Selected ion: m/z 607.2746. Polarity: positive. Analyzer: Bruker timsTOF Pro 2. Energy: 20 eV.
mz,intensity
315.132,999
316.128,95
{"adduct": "[2M+Na]+", "formula": "C15H20N2O4", "precursor_ion": "C30H40N4NaO8+"}
